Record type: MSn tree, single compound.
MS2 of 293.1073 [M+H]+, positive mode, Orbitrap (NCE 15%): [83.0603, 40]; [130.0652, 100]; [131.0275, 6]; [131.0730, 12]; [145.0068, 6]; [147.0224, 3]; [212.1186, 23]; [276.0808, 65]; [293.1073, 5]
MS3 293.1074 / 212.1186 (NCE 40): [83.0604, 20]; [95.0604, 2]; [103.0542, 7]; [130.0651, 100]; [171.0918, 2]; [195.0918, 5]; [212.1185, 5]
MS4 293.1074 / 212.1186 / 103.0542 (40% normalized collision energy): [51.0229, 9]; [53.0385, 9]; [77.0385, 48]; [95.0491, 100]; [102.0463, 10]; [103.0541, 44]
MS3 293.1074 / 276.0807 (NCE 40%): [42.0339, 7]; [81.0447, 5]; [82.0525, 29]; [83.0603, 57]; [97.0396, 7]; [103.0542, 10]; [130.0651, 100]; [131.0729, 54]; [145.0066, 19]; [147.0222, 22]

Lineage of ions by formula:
C13H17N4O2S+, minus H3N gives C13H14N3O2S+
Q: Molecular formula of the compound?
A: C13H16N4O2S
Q: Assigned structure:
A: Cn1cnc(S(=O)(=O)NC2Cc3ccccc3C2N)c1
